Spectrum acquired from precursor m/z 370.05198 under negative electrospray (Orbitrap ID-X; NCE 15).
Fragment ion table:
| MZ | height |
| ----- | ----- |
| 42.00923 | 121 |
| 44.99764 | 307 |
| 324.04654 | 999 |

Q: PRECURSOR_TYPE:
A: [M+HCOO]-
Q: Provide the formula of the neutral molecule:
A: C12H16BrN5O
Q: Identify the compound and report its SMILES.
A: CCCn1nnnc1NCc1cc(Br)ccc1OC
